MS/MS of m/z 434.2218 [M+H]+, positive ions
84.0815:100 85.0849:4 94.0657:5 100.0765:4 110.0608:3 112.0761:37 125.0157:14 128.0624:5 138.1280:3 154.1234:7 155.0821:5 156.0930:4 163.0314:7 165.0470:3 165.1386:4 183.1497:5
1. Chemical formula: C23H32ClN3O3
2. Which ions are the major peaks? 183.1497 C10H19N2O+, 163.0314 C10H8Cl+, 155.0821 C7H11N2O2+, 154.1234 C9H16NO+, 128.0624 C10H8+, 125.0157 C7H6Cl+, 112.0761 C6H10NO+, 84.0815 C5H10N+
3. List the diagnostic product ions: 125.0157 = chlorobenzyl, 84.0815 = tetrahydropyridinium (piperidine type)
4. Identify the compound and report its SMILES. O=C(NCC1CC1)C1CCCN(C(=O)NCC2(c3cccc(Cl)c3)CCOCC2)C1
5. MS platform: Bruker timsTOF Pro 2
6. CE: 60 eV
7. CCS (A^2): 203.8
